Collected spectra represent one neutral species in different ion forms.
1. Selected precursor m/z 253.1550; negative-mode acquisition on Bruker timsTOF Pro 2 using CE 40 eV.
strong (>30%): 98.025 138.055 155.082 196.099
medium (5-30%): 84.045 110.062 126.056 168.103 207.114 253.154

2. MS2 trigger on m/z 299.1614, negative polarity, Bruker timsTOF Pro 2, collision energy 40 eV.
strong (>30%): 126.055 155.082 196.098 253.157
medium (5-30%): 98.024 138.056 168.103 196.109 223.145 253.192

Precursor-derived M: 254.1623 from 253.1550 as [M-H]-; 254.1632 from 299.1614 as [M+HCOO]-.
FORMULA: C13H22N2O3
FRAGMENTS: from the [M+HCOO]- precursor, 253.157 C13H21N2O3-, 196.098 C10H14NO3-, 155.082 C7H11N2O2-, 126.055 C6H8NO2-, 98.024 C4H4NO2-
SMILES: C(C)N1CC(C(=O)NC2(C)CCOC2C)CC1=O
